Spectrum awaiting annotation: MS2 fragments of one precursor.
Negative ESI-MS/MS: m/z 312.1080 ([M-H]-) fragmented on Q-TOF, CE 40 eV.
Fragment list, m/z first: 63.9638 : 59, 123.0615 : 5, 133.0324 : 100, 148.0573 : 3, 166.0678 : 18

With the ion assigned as [M-H]-, the free molecule has mass 312.1080 + 1.0073 = 313.1153.
Formula: C15H20FNO3S, +1.5 ppm, RDBE 6 (one of 37 candidates at 10 ppm).
Identify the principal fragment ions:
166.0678 C9H9FNO-, loss of C6H10O2S
148.0573 C9H7FN-, loss of C6H12O3S
133.0324 C5H9O2S-, loss of C10H10FNO
123.0615 C8H8F-, loss of C7H11NO3S
63.9638 O2S-, loss of C15H19FNO
Which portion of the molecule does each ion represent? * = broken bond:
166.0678 *NC(=O)c1c(C)cc(F)cc1C
133.0324 *C1CCCCS1(=O)=O
123.0615 *c1c(C)cc(F)cc1C
With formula C15H20FNO3S, the structure that explains the spectrum is Cc1cc(F)cc(C)c1C(=O)NCC1CCCCS1(=O)=O.
